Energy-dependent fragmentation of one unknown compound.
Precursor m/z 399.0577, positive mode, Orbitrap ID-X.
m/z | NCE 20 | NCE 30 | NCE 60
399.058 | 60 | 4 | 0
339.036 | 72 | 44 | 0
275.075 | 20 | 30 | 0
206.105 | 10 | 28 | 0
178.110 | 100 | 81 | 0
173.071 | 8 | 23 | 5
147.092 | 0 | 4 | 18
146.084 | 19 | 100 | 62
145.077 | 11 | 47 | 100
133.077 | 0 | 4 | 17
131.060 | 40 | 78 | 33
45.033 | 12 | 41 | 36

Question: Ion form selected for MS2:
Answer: [M+H]+
Question: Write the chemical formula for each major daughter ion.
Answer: 339.036 C15H13ClFN2O2S+; 206.105 C11H14N2O2+; 178.110 C10H14N2O+; 173.071 C10H9N2O+; 146.084 C9H10N2+; 133.077 C8H9N2+; 131.060 C8H7N2+; 45.033 C2H5O+
Question: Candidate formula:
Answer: C17H16ClFN2O4S
Question: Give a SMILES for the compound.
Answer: COCC(=O)N1CCc2c(NS(=O)(=O)c3cc(F)ccc3Cl)cccc21
